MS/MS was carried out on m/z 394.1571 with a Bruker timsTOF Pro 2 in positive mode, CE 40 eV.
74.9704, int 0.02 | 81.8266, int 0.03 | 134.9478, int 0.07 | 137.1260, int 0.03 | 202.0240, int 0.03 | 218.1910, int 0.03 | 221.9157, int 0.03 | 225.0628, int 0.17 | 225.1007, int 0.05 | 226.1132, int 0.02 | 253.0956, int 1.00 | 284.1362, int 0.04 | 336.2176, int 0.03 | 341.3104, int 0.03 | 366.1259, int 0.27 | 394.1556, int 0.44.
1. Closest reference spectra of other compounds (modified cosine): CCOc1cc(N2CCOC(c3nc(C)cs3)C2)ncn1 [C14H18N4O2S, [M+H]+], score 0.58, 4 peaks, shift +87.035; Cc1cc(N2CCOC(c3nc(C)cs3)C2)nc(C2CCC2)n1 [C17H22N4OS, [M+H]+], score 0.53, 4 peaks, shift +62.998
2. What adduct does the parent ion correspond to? [M+Na]+
3. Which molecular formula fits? C20H25N3O2S
4. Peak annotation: 284.1362 C14H19N3NaO2+, 253.0956 C13H14N2NaO2+, 225.1007 C12H14N2NaO+, 225.0628 C11H10N2NaO2+
5. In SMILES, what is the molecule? Cc1ccsc1CN(C)C(=O)NCc1cccc(NC(=O)C2CCC2)c1
6. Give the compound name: N-{3-[({methyl[(3-methylthiophen-2-yl)methyl]carbamoyl}amino)methyl]phenyl}cyclobutanecarboxamide
